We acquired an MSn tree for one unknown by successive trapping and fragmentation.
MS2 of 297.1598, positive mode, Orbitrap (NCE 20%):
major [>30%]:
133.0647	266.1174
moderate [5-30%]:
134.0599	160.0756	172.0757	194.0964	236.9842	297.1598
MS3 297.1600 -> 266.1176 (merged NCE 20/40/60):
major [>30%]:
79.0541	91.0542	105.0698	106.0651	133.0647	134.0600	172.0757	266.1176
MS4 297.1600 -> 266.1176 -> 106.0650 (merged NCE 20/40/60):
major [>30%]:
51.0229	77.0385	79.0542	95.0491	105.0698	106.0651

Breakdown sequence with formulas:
C18H21N2O2+ -(CH5N)-> C17H16NO2+ -(C10H8O2)-> C7H8N+
1. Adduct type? [M+H]+
2. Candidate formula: C18H20N2O2
3. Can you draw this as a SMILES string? CNCc1cccc(NC(=O)C2COc3ccccc3C2)c1
